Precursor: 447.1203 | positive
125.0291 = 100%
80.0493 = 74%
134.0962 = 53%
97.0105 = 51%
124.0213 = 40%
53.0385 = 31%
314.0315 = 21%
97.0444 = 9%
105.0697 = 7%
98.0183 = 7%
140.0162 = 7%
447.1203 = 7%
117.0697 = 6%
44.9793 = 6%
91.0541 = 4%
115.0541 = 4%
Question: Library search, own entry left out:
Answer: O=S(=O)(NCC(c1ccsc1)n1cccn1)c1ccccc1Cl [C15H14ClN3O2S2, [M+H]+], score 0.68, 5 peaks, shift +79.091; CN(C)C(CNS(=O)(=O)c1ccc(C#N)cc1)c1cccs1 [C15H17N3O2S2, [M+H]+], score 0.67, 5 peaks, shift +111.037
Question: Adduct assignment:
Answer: [M+H]+
Question: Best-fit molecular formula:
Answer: C22H23FN2O3S2
Question: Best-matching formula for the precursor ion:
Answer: C22H24FN2O3S2+
Question: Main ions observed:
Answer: 314.0315 C13H13FNO3S2+; 134.0962 C9H12N+; 125.0291 C6H7NS+; 124.0213 C6H6NS+; 97.0105 C5H5S+
Question: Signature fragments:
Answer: 91.0541 = benzyl/tropylium
Question: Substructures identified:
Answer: methoxy, tertiary amine, sulfonamide, benzene ring, thiophene, aryl fluoride
Question: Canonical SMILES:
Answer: COc1ccc(F)cc1S(=O)(=O)NCC(c1cccs1)N1CCc2ccccc2C1
Question: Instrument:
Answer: Orbitrap ID-X, MSn scans merged into one pseudo-MS2
Question: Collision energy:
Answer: merged NCE 20/30/40/60
